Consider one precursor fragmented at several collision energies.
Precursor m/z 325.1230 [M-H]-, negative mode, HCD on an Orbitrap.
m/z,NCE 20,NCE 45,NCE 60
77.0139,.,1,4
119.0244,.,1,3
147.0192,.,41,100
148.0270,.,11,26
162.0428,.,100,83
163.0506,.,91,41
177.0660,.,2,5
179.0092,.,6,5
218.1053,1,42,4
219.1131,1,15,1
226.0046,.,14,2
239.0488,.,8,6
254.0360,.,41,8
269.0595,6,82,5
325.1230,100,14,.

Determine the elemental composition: C15H22N2O4S. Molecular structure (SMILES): c12ccc(NS(=O)(=O)C(C)C)cc1OCC(C)(C)C(=O)N2C.
